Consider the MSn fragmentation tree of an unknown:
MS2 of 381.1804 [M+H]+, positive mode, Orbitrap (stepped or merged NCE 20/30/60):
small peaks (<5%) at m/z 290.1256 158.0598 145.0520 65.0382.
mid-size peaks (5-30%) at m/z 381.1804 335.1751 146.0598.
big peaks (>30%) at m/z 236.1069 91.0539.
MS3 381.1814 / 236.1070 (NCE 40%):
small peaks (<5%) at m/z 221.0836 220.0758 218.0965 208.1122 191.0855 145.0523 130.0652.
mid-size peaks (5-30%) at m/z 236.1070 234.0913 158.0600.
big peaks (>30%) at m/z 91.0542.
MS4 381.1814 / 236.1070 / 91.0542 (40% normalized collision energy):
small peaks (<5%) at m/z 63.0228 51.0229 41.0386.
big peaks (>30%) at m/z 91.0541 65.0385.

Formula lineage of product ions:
C22H25N2O4+, minus C6H11NO3 gives C16H14NO+, minus C9H7NO gives C7H7+
Q: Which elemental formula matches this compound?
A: C22H24N2O4
Q: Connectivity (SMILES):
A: CC(C)C(NC(=O)Cn1ccc2ccc(OCc3ccccc3)cc21)C(=O)O
